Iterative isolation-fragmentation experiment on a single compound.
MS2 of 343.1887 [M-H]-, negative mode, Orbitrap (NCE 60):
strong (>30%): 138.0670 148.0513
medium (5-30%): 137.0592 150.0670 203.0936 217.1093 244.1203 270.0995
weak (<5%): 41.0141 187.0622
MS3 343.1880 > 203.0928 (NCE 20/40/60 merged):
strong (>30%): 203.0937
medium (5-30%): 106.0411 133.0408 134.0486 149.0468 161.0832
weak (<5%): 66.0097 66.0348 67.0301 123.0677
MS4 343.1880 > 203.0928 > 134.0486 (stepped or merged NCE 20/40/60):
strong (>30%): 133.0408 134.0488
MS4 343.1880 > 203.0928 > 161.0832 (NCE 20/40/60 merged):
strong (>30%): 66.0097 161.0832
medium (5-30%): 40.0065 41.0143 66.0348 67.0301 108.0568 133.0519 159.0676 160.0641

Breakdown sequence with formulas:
C17H23N6O2- -(C7H12N2O)-> C10H11N4O- -(C3H5N2)-> C7H6N2O-
C17H23N6O2- -(C7H12N2O)-> C10H11N4O- -(C2H2O)-> C8H9N4-
{"formula": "C17H24N6O2", "smiles": "Cc1nc(-n2nc(C3CC3)cc2NC(=O)NC(C)(C)C)[nH]c(=O)c1C"}
